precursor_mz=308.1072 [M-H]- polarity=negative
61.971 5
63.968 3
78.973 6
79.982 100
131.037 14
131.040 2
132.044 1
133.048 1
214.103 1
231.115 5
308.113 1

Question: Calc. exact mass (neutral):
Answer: 309.1147
Question: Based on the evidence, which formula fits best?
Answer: C14H19N3O3S
Question: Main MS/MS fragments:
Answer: 131.037 C8H5NO-, 79.982 H2NO2S-, 78.973 HNO2S-, 61.971 NOS-
Question: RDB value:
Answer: 7
Question: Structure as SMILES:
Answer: C(c1ccc(C#N)c(OC)c1)N1CCCC(S(N)(=O)=O)C1
Question: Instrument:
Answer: Bruker timsTOF Pro 2
Question: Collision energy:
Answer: 40 eV
Question: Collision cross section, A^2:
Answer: 170.0
